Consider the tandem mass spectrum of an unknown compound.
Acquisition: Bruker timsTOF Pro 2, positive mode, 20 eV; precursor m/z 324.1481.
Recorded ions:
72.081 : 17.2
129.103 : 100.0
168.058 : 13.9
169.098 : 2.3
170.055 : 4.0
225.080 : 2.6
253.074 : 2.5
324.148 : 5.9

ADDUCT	[M+H]+
FORMULA	C16H22ClN3O2
SMILES	CCc1ccc(NCC(=O)NCC(=O)N2CCCC2)cc1Cl
NAME	2-[(3-chloro-4-ethylphenyl)amino]-N-[2-oxo-2-(pyrrolidin-1-yl)ethyl]acetamide
